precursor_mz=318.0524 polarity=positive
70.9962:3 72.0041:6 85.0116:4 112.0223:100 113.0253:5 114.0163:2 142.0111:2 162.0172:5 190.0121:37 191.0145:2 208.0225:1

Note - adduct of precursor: [M+H]+. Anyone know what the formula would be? C12H10F3N3O2S. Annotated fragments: 162.0172 C6H3F3NO+. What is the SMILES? Cc1csc(CNC(=O)c2ccc(C(F)(F)F)[nH]c2=O)n1. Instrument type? Bruker timsTOF Pro 2. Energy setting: 40 eV. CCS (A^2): 165.9.
